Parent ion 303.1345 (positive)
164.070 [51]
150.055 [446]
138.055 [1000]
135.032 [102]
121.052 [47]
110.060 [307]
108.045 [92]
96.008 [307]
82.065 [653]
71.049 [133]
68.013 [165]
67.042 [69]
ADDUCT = [M+H]+
FORMULA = C16H18N2O4
FRAGMENTS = 150.055 C8H8NO2+; 138.055 C7H8NO2+; 110.060 C6H8NO+; 96.008 C4H2NO2+; 82.065 C5H8N+
SMILES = COc1ccc2c(c1)N(C(=O)c1ncoc1C(C)C)CCO2
NAME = 6-methoxy-4-[5-(propan-2-yl)-1,3-oxazole-4-carbonyl]-3,4-dihydro-2H-1,4-benzoxazine
INSTRUMENT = Bruker timsTOF Pro 2
COLLISION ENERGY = 60 eV
CCS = 163.2
